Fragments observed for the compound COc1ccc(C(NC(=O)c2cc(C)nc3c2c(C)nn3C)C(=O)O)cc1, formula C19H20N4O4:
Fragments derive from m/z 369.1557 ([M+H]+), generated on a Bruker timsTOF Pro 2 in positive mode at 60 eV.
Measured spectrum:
medium [5-30%]: 77.039 [C6H5+] 92.050 109.065 [C7H9O+] 118.065 [C8H8N+] 137.060 [C8H9O2+] 177.114 [C9H13N4+] | strong [above 30% of base peak]: 121.069 146.072 [C8H8N3+] 160.087 [C9H10N3+] 161.095 162.103 [C9H12N3+] 205.109 [C10H13N4O+]
